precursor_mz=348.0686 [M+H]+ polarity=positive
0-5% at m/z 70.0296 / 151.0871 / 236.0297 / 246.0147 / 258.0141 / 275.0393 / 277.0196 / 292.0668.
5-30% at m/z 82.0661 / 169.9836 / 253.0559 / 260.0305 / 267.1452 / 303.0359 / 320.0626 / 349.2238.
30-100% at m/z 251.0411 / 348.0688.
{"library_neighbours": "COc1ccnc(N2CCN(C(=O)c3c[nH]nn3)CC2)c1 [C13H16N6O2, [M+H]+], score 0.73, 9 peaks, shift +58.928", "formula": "C15H14ClN5OS", "smiles": "O=C(c1c[nH]nn1)N1CCC(c2nc3cc(Cl)ccc3s2)CC1", "instrument": "Bruker timsTOF Pro 2", "collision_energy": "20 eV", "ccs": "174.1"}
